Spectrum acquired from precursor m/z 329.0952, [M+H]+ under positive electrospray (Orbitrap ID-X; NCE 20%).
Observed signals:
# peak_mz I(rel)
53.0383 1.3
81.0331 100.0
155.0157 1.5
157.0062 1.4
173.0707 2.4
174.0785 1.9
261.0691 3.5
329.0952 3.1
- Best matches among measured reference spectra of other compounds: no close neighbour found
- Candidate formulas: C16H18ClFO4 (+0.5 ppm), C17H16N2O3S (-0.7 ppm), C19H17ClO3 (+4.0 ppm); 41 CHNOPSFCl formulas within 5 ppm
- Which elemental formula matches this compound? C17H16N2O3S
- Tentative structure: Cc1ccc(S(=O)(=O)N(Cc2ccco2)c2ccccn2)cc1
